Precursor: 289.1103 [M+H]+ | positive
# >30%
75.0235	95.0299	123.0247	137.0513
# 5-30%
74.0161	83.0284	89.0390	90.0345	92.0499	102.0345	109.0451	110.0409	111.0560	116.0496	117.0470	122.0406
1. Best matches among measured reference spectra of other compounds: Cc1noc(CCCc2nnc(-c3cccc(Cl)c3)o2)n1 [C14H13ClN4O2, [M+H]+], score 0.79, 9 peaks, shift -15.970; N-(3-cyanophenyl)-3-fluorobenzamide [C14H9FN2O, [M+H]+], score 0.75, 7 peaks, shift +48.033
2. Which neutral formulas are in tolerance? C14H13FN4O2 (+2.7 ppm), C8H15F3N4O4 (-5.3 ppm), C9H13F5N4O (+7.2 ppm); 38 CHNOPSFCl formulas within 10 ppm
3. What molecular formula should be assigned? C14H13FN4O2
4. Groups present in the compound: benzene ring, aryl fluoride
5. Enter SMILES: Cc1noc(CCCc2nnc(-c3ccccc3F)o2)n1
6. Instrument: Bruker timsTOF Pro 2
7. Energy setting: 60 eV
8. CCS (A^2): 165.2
